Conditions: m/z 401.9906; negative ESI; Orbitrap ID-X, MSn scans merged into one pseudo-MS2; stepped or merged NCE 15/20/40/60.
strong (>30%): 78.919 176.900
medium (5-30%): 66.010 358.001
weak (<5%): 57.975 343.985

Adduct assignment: [M-H]-. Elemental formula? C17H14BrN3O2S. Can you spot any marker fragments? 78.919 = bromide. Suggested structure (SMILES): O=C(O)CSc1nnc(Br)n1-c1ccc(C2CC2)c2ccccc12. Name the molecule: Lesinurad.
